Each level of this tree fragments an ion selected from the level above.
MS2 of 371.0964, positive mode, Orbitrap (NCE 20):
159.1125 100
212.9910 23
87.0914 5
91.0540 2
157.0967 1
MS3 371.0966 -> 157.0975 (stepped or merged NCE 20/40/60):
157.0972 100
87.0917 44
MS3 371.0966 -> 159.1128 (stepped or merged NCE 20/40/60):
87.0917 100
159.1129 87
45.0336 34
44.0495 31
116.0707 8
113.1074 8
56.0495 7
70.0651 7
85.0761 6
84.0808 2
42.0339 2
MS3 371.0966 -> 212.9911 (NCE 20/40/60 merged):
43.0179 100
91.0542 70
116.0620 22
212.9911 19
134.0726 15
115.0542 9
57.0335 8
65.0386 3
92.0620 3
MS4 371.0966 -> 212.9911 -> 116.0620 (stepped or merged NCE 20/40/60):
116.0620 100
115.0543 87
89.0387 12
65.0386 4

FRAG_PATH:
C16H24BrN2O3+ -(C9H11BrO)-> C7H13N2O2+
C16H24BrN2O3+ -(C9H9BrO)-> C7H15N2O2+
C16H24BrN2O3+ -(C7H14N2O2)-> C9H10BrO+ -(BrH2O)-> C9H8+
Identify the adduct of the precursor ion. [M+H]+
Which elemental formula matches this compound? C16H23BrN2O3
Annotated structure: CC(O)C(=O)N1CCN(C(C)(CO)c2ccc(Br)cc2)CC1
